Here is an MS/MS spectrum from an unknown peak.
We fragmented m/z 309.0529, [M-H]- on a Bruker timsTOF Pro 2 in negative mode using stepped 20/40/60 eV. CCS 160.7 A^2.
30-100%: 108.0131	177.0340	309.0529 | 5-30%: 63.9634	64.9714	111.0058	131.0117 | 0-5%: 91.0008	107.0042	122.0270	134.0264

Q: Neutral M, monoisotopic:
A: 310.0599
Q: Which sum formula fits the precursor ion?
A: C11H12F3N2O3S-
Q: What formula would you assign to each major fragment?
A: 177.0340 C5H9N2O3S-; 131.0117 C6H2F3-; 108.0131 C2H6NO2S-; 64.9714 HO2S-; 63.9634 O2S-
Q: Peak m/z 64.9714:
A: HO2S-
Q: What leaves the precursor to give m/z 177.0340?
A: C6H3F3
Q: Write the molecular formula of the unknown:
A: C11H13F3N2O3S
Q: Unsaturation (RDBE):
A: 5
Q: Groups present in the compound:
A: amide; sulfonamide; benzene ring; aryl fluoride
Q: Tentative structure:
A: CCNS(=O)(=O)CCNC(=O)c1ccc(F)c(F)c1F
Q: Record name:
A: N-[2-(ethylsulfamoyl)ethyl]-2,3,4-trifluorobenzamide
